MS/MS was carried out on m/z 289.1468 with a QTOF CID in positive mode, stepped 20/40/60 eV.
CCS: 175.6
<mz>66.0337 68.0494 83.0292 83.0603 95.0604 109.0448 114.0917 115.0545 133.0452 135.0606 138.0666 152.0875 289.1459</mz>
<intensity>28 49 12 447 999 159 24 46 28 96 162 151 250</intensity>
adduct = [M+H]+
formula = C15H17FN4O
name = 3-[(1R,2S)-2-(3-fluorophenyl)cyclopropyl]-1-[(3-methyl-1H-pyrazol-4-yl)methyl]urea
smiles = Cc1n[nH]cc1CNC(=O)NC1CC1c1cccc(F)c1
